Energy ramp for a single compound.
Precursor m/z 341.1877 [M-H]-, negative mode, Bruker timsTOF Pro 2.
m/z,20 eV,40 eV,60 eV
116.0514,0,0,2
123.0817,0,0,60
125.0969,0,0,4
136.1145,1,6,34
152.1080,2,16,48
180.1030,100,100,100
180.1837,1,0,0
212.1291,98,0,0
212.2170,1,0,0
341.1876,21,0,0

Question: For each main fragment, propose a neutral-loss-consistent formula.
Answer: 212.1291 C11H18NO3-; 180.1030 C10H14NO2-; 152.1080 C9H14NO-; 136.1145 C9H14N-; 123.0817 C8H11O-
Question: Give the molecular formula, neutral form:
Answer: C20H26N2O3
Question: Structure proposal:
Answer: COC(=O)C(Cc1c[nH]c2ccccc12)NC(=O)CCC1CCCC1
Question: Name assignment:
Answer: methyl (2R)-2-(3-cyclopentylpropanamido)-3-(1H-indol-3-yl)propanoate
